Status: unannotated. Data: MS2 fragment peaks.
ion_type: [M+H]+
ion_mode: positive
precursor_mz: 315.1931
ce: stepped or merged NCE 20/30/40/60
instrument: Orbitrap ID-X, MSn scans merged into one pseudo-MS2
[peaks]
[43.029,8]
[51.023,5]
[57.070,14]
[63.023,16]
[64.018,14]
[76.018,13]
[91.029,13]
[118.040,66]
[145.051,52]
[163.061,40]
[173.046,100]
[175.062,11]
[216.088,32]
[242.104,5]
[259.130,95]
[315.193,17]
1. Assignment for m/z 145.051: C7H5N4+
2. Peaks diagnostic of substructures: 57.070 = butyl cation
3. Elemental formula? C16H22N6O
4. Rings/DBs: 9
5. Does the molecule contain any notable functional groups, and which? amide, tertiary amine, pyridine, piperazine
6. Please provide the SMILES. CC(C)(C)N1CCN(C(=O)c2ccc(-c3nc[nH]n3)nc2)CC1
